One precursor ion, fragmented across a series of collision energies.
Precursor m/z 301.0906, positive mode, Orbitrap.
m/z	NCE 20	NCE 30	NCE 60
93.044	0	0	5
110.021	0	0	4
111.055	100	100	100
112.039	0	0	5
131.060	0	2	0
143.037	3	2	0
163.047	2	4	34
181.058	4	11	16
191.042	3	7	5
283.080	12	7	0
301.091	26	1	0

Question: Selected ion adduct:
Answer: [M+H]+
Question: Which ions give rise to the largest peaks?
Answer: 283.080 C12H10F3N4O+, 163.047 C6H6F3N2+, 111.055 C5H7N2O+
Question: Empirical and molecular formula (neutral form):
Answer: C12H11F3N4O2
Question: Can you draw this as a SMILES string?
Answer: O=C(Cc1ccn(CC(F)(F)F)n1)Nc1ncccc1O
